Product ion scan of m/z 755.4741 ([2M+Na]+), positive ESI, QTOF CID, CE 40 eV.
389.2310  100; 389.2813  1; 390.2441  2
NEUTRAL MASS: 366.2420
FORMULA: C22H30N4O
